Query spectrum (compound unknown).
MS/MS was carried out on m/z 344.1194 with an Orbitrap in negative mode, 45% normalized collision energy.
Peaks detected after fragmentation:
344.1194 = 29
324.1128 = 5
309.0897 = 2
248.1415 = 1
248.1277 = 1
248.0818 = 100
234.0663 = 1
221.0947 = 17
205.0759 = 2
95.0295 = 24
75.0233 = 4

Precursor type [M-H]-; M(neutral) = 344.1194 + 1.0073 = 345.1267 Da.
Mass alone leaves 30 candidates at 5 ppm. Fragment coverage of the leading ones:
C11H14F3N9O -1.9 ppm, 99%
C13H17F6N3O -2.6 ppm, 99%
C21H16FN3O -3.1 ppm, 99%
Candidates C21H16FN3O and C11H14F3N9O explain the spectrum equally; C21H16FN3O is correct (-3.1 ppm, RDBE 15).
The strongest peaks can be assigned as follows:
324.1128 C21H14N3O-, loss of hydrogen fluoride (FH)
248.0818 C15H10N3O-, loss of C6H5F
221.0947 C14H11N3-, loss of C7H4FO
95.0295 C6H4F-, loss of C15H11N3O
75.0233 C6H3-, loss of C15H12FN3O
Fragment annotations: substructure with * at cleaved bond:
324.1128 *c1ccccc1C(=O)Nc1ccc(-c2nc3ccccc3[nH]2)cc1C
248.0818 *C(=O)Nc1ccc(-c2nc3ccccc3[nH]2)cc1C
221.0947 *Nc1ccc(-c2nc3ccccc3[nH]2)cc1C
95.0295 *c1ccccc1F
These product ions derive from O=C(Nc1ccc(-c2nc3ccccc3[nH]2)cc1C)c1ccccc1F, molecular formula C21H16FN3O.
